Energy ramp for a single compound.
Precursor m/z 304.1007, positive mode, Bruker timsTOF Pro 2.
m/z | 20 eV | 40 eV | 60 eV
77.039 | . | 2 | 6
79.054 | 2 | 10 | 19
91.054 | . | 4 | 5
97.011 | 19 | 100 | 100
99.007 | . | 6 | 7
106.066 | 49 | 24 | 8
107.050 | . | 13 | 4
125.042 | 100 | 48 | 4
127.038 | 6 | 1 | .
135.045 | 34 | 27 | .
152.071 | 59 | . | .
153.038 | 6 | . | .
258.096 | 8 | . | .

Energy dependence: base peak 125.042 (C7H9S+) at low CE -> 97.011 (C5H5S+) at high CE.
Q: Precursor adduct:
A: [M+H]+
Q: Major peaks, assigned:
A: 152.071 C8H10NO2+, 135.045 C8H7O2+, 125.042 C7H9S+, 107.050 C7H7O+, 106.066 C7H8N+, 97.011 C5H5S+, 79.054 C6H7+
Q: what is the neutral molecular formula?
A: C16H17NO3S
Q: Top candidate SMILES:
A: CC(Cc1cccs1)C(=O)NC(C(=O)O)c1ccccc1
Q: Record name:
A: 2-phenyl-2-{2-[(thiophen-2-yl)methyl]propanamido}acetic acid
